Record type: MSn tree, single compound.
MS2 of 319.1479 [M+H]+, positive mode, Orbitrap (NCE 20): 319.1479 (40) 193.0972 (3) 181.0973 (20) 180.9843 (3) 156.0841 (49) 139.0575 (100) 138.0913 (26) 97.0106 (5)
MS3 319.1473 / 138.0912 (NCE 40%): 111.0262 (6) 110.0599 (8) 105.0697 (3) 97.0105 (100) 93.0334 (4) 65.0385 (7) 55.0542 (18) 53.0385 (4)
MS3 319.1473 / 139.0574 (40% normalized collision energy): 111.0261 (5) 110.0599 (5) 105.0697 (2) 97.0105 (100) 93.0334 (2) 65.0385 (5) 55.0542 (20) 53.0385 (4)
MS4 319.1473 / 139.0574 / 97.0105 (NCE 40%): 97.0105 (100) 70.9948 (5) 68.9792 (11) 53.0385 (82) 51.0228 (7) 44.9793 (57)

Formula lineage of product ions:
C17H23N2O2S+, minus C9H11NOS gives C8H12NO+
C17H23N2O2S+, minus C9H12N2O2 gives C8H11S+, minus C3H6 gives C5H5S+
Best-fit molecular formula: C17H22N2O2S. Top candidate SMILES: CCOc1ccc(NC(=O)NCC(C)(C)c2ccsc2)cc1.
